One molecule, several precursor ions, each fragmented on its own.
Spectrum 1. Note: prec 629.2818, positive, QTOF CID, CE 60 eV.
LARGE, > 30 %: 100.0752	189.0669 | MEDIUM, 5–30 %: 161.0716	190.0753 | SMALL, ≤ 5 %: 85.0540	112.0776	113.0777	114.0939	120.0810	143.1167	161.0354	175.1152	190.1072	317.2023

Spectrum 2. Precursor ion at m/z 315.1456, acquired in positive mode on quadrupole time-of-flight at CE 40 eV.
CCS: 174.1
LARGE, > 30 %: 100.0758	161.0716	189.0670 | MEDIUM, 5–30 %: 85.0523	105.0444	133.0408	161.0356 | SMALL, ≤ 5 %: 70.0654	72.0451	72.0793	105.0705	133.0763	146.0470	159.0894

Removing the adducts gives 314.1373 from 629.2818 as [2M+H]+; 314.1383 from 315.1456 as [M+H]+.
1. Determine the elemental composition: C16H18N4O3
2. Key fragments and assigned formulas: from the [2M+H]+ precursor, 189.0669 C10H9N2O2+; 161.0716 C9H9N2O+; 100.0752 C5H10NO+; 85.0540 C4H7NO+
3. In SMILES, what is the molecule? CCn1c(=O)[nH]c2ccc(C(=O)N3CC(=O)N(C)C4CC43)cc21
